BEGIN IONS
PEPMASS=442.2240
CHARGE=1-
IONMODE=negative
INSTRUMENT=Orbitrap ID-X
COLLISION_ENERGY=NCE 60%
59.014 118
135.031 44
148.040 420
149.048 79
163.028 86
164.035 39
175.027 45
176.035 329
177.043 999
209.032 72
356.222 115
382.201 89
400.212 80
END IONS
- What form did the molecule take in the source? [M-H]-
- Ion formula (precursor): C25H32NO6-
- Can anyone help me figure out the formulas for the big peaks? 177.043 C9H7NO3-, 176.035 C9H6NO3-, 148.040 C8H6NO2-
- Mass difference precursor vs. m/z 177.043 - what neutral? C16H25O3
- Best-fit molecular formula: C25H33NO6
- Double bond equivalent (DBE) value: 10
- Class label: Isoindoles
- Anyone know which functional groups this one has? ester; lactam; phenol; alcohol; benzene ring
- Which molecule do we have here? Stachyin A
- SMILES: N1Cc2c(cc(O)c3c2OC2(C3)C(C)CCC3C(C)(C)C(O)C(OC(C)=O)CC32C)C1=O
